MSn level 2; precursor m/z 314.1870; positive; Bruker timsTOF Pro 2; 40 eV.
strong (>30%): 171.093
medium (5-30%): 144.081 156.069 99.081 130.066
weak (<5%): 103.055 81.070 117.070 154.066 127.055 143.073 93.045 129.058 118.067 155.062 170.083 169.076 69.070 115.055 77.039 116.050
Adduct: [M+H]+
Composition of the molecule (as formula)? C18H23N3O2
Which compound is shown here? 4-methyl-N-{1-[3-(1H-pyrazol-1-yl)phenyl]ethyl}oxane-4-carboxamide
Compound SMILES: CC(NC(=O)C1(C)CCOCC1)c1cccc(-n2cccn2)c1
